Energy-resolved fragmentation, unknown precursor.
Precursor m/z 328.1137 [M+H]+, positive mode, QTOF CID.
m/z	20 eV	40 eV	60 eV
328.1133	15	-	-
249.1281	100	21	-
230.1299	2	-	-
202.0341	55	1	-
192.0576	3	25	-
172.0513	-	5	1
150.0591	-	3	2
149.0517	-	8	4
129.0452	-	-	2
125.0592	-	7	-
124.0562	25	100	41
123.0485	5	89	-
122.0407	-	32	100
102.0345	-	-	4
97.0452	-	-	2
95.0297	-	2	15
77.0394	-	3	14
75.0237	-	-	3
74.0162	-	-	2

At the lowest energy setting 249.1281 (C13H16FN3O+) is the base peak; at the highest, 122.0407 (C7H5FN+) is.
{"fragments": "249.1281 C13H16FN3O+; 202.0341 C8H9FNO2S+; 192.0576 C9H7FN3O+; 124.0562 C7H7FN+; 122.0407 C7H5FN+; 95.0297 C6H4F+", "formula": "C14H18FN3O3S", "smiles": "CS(=O)(=O)N(Cc1noc(C(C)(C)C)n1)c1ccccc1F"}
